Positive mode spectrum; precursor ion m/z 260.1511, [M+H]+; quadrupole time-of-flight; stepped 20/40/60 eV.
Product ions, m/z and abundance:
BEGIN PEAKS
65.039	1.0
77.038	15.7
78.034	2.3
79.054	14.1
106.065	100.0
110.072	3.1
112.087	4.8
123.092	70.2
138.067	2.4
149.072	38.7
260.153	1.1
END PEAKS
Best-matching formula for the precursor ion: C13H18N5O+. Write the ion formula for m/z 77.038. C6H5+. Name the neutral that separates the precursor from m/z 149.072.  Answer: C5H9N3. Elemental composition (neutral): C13H17N5O. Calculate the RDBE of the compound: 8. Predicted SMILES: c1ccc(C)c(CNC(=O)Nc2cnn(CC)c2)n1. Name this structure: 3-(1-ethyl-1H-pyrazol-4-yl)-1-[(3-methylpyridin-2-yl)methyl]urea.
